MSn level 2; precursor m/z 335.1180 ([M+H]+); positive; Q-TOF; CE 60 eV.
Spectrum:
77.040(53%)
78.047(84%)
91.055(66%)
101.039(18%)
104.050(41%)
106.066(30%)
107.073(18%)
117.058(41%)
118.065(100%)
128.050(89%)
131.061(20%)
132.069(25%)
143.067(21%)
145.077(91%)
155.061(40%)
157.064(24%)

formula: C15H18N4O3S
smiles: O=C1CCCCN1Cc1cccc(NS(=O)(=O)c2cn[nH]c2)c1
